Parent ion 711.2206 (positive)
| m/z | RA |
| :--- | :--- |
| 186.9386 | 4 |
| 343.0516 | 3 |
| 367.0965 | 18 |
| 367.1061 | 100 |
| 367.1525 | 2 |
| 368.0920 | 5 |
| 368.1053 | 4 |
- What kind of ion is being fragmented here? [2M+Na]+
- So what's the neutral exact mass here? 344.1148
- Composition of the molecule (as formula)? C16H16F4N2O2
- Assign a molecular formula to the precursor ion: C32H32F8N4NaO4+
- Instrument: Bruker timsTOF Pro 2
- Which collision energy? 60 eV
- CCS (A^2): 240.6
